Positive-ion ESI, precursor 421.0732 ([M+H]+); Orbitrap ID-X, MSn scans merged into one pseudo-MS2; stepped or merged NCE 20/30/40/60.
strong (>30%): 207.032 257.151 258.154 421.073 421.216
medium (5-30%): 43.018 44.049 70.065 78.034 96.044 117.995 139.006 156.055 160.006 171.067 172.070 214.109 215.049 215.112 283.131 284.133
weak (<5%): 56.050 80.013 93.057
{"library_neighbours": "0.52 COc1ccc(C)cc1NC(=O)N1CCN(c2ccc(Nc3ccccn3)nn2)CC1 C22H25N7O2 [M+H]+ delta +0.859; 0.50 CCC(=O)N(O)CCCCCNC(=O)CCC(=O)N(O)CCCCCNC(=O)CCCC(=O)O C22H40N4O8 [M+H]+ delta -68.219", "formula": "C18H17ClN4O4S", "fragments": "207.032 C10H8ClN2O+; 160.006 C5H6NO3S+; 117.995 C3H4NO2S+", "rdbe": "12", "groups": "sulfonamide, benzene ring, aryl chloride", "smiles": "c1cc(-c2ccc(Cl)cc2)nn(C2CN(S(=O)(=O)c3c(C)noc3C)C2)c1=O"}
